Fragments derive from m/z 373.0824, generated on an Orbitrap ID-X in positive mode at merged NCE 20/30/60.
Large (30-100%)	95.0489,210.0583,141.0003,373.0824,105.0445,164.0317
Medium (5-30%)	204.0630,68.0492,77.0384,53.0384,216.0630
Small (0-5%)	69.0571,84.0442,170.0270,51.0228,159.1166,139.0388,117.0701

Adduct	[M+H]+
Diagnostic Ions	77.0384 = phenyl
Formula	C16H15F3N2O3S
Rdbe	9
Groups	sulfonamide; benzene ring; pyridine; pyrrolidine; trifluoromethyl
Smiles	O=S(=O)(c1ccccc1)N1CCC(Oc2cc(C(F)(F)F)ccn2)C1
